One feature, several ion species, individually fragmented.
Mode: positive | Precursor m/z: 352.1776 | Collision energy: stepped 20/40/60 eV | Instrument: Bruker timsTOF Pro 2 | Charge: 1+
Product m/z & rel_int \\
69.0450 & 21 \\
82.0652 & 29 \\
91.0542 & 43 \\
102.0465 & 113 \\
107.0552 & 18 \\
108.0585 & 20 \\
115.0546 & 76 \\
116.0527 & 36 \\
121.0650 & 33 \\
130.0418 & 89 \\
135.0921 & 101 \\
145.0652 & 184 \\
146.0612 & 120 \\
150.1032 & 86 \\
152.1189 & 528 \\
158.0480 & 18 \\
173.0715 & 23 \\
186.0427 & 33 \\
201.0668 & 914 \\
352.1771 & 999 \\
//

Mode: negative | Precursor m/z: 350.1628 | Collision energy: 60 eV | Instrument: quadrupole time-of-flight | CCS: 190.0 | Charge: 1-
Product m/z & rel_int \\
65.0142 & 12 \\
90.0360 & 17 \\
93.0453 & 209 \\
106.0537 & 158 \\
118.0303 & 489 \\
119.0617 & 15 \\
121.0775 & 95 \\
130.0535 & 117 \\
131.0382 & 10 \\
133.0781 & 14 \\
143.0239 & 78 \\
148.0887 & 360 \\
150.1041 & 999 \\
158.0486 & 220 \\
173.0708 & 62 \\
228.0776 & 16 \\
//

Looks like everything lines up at 351.1703 from 352.1776 as [M+H]+, 351.1701 from 350.1628 as [M-H]- neutral.
- Based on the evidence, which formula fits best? C19H21N5O2
- Assign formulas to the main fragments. from the [M+H]+ precursor, 201.0668 C11H9N2O2+; 152.1189 C8H14N3+; 150.1032 C8H12N3+; 135.0921 C8H11N2+; 130.0418 C7H4N3+
- Proposed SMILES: COc1cccc(-c2cc(C(=O)N3CCC(c4ncc[nH]4)CC3)[nH]n2)c1
